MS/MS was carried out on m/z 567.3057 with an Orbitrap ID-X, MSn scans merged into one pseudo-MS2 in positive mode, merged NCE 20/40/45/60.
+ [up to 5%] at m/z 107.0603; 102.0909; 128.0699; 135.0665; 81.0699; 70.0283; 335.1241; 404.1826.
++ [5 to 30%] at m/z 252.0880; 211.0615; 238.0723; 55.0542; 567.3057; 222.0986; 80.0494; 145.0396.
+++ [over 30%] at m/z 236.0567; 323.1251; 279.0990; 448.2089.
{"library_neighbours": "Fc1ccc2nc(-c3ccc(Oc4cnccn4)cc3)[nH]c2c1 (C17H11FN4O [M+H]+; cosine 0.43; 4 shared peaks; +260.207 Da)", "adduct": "[M+H]+", "neutral_mass": "566.2965", "formula": "C28H38N8O5", "groups": "amide, urea, benzene ring, morpholine, pyrazole, pyrimidine", "smiles": "CC1CN(C(=O)Nc2ccc(-c3nc(N4CCOCC4)c4cnn(CCCCCCC(=O)NO)c4n3)cc2)CCO1", "name": "HDACs/mTOR Inhibitor 1"}
